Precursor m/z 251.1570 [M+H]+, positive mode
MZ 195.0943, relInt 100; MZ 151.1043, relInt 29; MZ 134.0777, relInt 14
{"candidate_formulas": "C13H24ClFO (-1.0 ppm), C11H20F2N2O2 (+1.8 ppm), C16H23Cl (+3.6 ppm); 5 CHNOPSFCl formulas within 5 ppm", "formula": "C11H20F2N2O2", "precursor_ion": "C11H21F2N2O2+", "fragments": "195.0943 C7H13F2N2O2+; 151.1043 C6H13F2N2+; 134.0777 C6H10F2N+", "neutral_losses": "C4H8 (butene) to 195.0943; C5H8O2 (a Boc group, as isobutene + CO2) to 151.1043", "smiles": "C1(CNC(=O)OC(C)(C)C)CCC(F)(F)CN1", "instrument": "Orbitrap ID-X", "collision_energy": "NCE 20%"}
